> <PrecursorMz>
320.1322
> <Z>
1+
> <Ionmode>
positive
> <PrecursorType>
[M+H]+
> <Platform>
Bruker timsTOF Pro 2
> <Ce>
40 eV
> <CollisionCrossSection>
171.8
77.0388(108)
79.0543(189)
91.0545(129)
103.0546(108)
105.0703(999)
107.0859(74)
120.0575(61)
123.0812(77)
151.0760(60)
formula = C17H21NO3S
smiles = COc1cc(C)c(C)cc1S(=O)(=O)NCCc1ccccc1
